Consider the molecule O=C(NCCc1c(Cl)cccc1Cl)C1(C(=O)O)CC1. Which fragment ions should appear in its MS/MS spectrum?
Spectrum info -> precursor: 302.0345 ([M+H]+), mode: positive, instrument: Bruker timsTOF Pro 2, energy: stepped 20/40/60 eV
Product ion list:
284.024 100 C13H12Cl2NO2+
172.992 60 C8H7Cl2+
137.016 26 C8H6Cl+
102.047 21 C8H6+
101.039 16 C8H5+
97.029 12 C5H5O2+
302.035 12 C13H14Cl2NO3+
113.024 12 C5H5O3+
95.013 7 C5H3O2+
69.034 7 C4H5O+
266.014 4 C13H10Cl2NO+
75.023 3 C6H3+
190.019 3 C8H10Cl2N+
Collision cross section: 161.3
